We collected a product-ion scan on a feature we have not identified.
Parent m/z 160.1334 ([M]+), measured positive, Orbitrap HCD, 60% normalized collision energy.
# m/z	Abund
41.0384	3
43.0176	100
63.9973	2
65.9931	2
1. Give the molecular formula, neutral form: C8H18NO2+
2. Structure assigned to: CAS-62-51-1
3. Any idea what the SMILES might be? CC(=O)OC(C)C[N+](C)(C)C
